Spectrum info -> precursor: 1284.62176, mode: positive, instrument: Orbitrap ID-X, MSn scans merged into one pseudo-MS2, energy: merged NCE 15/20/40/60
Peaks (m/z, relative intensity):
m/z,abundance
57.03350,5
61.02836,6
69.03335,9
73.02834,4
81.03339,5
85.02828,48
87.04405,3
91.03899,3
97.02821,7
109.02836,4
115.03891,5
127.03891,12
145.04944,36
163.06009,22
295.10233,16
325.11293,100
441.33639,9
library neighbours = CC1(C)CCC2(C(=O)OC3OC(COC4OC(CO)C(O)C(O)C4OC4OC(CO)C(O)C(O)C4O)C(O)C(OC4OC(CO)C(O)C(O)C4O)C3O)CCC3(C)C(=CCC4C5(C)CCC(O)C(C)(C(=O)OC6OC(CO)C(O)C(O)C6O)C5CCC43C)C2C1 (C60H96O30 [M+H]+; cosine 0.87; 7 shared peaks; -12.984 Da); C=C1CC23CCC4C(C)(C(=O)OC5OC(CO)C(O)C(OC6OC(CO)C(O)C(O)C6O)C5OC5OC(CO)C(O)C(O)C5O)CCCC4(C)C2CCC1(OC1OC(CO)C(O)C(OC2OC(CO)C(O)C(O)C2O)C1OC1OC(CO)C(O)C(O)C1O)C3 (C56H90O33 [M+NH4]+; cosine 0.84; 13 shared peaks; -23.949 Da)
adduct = [M+NH4]+
formula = C59H94O29
np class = Terpenoids; Triterpenoids
smiles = CC1(C)CCC2(C(=O)OC3OC(COC4OC(CO)C(O)C(O)C4OC4OC(CO)C(O)C(O)C4O)C(O)C(OC4OC(CO)C(O)C(O)C4O)C3O)CCC3(C)C(=CCC4C5(C)CCC(OC6OCC(O)C(O)C6O)C(C)(C(=O)O)C5CCC43C)C2C1
main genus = Dianthus
